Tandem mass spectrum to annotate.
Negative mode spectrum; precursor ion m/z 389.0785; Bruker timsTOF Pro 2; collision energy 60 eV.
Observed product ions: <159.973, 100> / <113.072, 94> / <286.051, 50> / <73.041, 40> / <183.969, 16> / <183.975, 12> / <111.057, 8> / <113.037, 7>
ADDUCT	[M+HCOO]-
FORMULA	C14H18Cl2N4O2
NAME	N-[1-(2,4-dichlorophenyl)pyrrolidin-3-yl]-2-[(methylcarbamoyl)amino]acetamide
SMILES	CNC(=O)NCC(=O)NC1CCN(c2ccc(Cl)cc2Cl)C1
